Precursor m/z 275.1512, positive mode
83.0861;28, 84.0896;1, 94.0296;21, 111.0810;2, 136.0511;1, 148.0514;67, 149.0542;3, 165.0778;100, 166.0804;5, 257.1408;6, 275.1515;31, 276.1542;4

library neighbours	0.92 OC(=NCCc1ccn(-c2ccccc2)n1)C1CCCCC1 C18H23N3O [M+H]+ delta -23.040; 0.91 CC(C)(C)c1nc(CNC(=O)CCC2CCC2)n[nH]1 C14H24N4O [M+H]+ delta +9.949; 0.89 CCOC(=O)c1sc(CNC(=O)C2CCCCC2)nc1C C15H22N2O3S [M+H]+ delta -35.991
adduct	[M+H]+
neutral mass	274.1430
formula	C14H18N4O2
fragments	257.1408 C14H17N4O+; 165.0778 C7H9N4O+; 148.0514 C7H6N3O+; 83.0861 C6H11+
smiles	O=C(NCc1nc(-c2ccco2)n[nH]1)C1CCCCC1
instrument	Bruker timsTOF Pro 2
collision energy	stepped 20/40/60 eV
